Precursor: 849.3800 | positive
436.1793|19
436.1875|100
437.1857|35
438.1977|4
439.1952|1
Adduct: [2M+Na]+
Formula: C22H27N3O5
Instrument: Bruker timsTOF Pro 2
Collision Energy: 20 eV
Ccs: 286.1
